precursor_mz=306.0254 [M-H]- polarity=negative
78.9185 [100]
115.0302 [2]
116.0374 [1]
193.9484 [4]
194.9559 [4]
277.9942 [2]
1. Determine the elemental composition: C13H14BrN3O
2. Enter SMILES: O=C(NCC1CCC1)c1cc(Br)cc2[nH]cnc12
3. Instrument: Bruker timsTOF Pro 2
4. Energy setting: 60 eV
5. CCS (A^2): 162.2
